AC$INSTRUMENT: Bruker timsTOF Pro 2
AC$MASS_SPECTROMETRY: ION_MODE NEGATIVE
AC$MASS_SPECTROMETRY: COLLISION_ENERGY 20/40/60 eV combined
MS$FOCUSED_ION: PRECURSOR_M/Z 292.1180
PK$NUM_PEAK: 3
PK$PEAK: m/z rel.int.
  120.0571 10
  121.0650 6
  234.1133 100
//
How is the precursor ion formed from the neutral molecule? [M-H]-. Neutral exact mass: 293.1263. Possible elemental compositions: C15H19NO5 (-3.6 ppm), C11H15F4N5 (-3.7 ppm), C12H20FNO6 (-7.5 ppm), C8H16F5N5O (-7.6 ppm); 25 CHNOPSFCl formulas within 10 ppm. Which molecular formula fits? C15H19NO5. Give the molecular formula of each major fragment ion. 234.1133 C13H16NO3-, 121.0650 C8H9O-, 120.0571 C8H8O-. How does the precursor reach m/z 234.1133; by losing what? C2H2O2. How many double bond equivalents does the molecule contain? 7. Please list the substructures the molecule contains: carboxylic acid; amide; benzene ring; morpholine. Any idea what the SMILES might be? Cc1cc(C(=O)N2CCOCC2)cc(C)c1OCC(=O)O.
